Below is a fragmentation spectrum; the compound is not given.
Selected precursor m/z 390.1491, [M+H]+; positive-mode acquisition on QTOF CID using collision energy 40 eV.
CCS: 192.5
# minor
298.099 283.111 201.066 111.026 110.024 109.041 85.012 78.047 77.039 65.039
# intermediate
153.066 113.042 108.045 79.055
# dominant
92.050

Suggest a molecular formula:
C19H23N3O4S
Compound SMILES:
Cc1conc1C(=O)N1CCOC2(CCS(=O)(=Nc3ccccc3)CC2)C1
Compound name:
4-(4-methyl-1,2-oxazole-3-carbonyl)-9-(phenylimino)-1-oxa-9lambda6-thia-4-azaspiro[5.5]undecan-9-one
